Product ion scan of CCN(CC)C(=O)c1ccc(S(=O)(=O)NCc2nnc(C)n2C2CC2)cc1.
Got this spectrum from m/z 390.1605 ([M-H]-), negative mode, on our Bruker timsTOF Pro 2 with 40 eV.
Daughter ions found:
strong (>30%): 81.046 [C4H5N2-] 176.108 [C11H14NO-] 192.103 231.151 240.070 [C11H14NO3S-] 255.081 [C11H15N2O3S-] 295.114
medium (5-30%): 191.120
CCS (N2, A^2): 198.5
